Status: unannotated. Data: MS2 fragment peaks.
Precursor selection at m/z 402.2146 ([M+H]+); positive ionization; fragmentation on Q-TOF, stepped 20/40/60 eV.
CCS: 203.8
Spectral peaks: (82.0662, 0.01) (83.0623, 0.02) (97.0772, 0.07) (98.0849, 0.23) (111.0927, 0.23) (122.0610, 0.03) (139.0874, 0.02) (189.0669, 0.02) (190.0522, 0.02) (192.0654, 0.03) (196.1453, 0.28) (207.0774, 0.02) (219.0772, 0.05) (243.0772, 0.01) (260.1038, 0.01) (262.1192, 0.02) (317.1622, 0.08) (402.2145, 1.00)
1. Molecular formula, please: C20H27N5O4
2. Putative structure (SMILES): C1(NC(=O)CN2CCN(Cc3nc4cc(OC)c(OC)cc4c(=O)[nH]3)CC2)CC1
